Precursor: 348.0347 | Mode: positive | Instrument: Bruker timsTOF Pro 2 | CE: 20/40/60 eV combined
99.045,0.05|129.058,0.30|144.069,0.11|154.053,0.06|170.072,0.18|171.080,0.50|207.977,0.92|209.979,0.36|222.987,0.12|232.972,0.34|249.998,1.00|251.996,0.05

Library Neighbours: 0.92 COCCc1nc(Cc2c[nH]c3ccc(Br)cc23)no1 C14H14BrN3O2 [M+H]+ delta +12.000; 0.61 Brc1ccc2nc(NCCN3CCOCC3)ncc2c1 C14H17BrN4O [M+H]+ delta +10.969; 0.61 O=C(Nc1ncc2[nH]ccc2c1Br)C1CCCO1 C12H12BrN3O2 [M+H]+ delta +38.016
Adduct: [M+H]+
Formula: C15H14BrN3O2
Fragments: 249.998 C10H9BrN3+, 207.977 C9H7BrN+, 129.058 C9H7N+
Smiles: Brc1ccc2[nH]cc(Cc3noc(C4CCOC4)n3)c2c1
